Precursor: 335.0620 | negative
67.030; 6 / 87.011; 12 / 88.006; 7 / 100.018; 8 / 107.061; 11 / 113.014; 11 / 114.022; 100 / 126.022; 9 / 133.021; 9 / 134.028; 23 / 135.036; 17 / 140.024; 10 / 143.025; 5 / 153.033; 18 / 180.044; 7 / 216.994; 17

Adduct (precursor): [M-H]-. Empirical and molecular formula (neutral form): C14H13FN4O3S. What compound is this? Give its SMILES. N#Cc1ccc(F)c(NS(=O)(=O)c2cnn(C3CCOC3)c2)c1. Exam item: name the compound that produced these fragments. N-(5-cyano-2-fluorophenyl)-1-(oxolan-3-yl)-1H-pyrazole-4-sulfonamide. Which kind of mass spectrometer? Bruker timsTOF Pro 2. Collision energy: 60 eV. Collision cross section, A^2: 174.5.
